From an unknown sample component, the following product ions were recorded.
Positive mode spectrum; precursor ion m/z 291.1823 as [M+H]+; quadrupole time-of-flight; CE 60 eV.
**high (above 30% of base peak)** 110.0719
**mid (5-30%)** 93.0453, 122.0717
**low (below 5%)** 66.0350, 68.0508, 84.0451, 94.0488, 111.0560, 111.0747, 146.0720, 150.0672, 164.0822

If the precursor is [M+H]+, then M = 291.1823 - 1.0073 = 290.1750 Da.
Got 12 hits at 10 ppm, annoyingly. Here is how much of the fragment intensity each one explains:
C8H22N10S +0.2 ppm, 92%
C15H22N4O2 +2.6 ppm, 97%
C8H19FN10O +7.9 ppm, 93%
Selected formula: C15H22N4O2 (error +2.6 ppm, RDBE 7).
Assigned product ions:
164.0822 C8H10N3O+, loss of C7H13NO
122.0717 C6H8N3+, loss of C9H15NO2
110.0719 C5H8N3+, loss of C10H15NO2
93.0453 C5H5N2+, loss of C10H18N2O2
84.0451 C4H6NO+, loss of C11H17N3O
Substructures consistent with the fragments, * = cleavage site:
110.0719 *Nc1nccc(C)n1
93.0453 *c1nccc(C)n1
84.0451 *C1CC(=O)N(*)C1
Verdict: CCC(CC)N1CC(C(=O)Nc2nccc(C)n2)CC1=O (formula C15H22N4O2).
